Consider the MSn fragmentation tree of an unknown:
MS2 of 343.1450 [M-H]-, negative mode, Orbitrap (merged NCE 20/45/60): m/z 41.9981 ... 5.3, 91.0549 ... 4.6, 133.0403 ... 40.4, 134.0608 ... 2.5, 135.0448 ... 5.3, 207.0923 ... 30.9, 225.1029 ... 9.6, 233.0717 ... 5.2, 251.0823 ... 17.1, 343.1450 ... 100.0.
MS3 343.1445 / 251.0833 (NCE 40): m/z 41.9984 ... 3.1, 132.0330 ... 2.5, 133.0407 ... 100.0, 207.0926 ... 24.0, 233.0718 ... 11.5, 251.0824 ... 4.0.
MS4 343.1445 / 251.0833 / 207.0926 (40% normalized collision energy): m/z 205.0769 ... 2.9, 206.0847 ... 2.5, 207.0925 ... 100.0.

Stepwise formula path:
C22H19N2O2-, minus C7H8 gives C15H11N2O2-, minus CO2 gives C14H11N2-
{"formula": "C22H20N2O2", "smiles": "Cc1ccccc1C(=O)Nc1ccccc1NC(=O)c1ccccc1C", "name": "2-methyl-N-{2-[(2-methylbenzoyl)amino]phenyl}benzamide"}
